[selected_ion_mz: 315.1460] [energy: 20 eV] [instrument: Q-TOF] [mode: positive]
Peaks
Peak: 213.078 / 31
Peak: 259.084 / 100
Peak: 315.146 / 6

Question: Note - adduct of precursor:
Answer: [M+H]+
Question: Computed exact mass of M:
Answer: 314.1379
Question: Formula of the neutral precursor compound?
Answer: C16H18N4O3
Question: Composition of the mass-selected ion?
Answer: C16H19N4O3+
Question: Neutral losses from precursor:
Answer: C4H8 (butene) to 259.084
Question: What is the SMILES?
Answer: CC(C)(C)n1cnc(C(=O)N2CC(C(=O)O)c3ccccc32)n1
